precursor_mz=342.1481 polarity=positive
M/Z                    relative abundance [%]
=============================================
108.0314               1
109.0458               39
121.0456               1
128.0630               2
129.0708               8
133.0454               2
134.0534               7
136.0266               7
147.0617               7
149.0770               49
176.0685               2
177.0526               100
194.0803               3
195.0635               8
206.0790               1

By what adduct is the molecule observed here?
[M+H]+
State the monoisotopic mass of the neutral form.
341.1400
Formula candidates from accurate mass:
C15H23N3O4S (-0.3 ppm), C13H25FNO6P (+1.4 ppm), C16H16FN7O (+2.3 ppm), C12H21F2N3O6 (+2.9 ppm), C15H23F4NOS (-8.3 ppm); 53 CHNOPSFCl formulas within 10 ppm
Based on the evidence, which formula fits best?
C16H16FN7O
Diagnostic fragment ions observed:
109.0458 = fluorobenzyl
RDB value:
12
Enter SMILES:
Cc1nc(C(=O)N2CCCC2c2cccc(F)c2)nn1-c1nnc[nH]1
Which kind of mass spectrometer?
Bruker timsTOF Pro 2
Collision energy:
40 eV
Collision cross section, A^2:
181.3
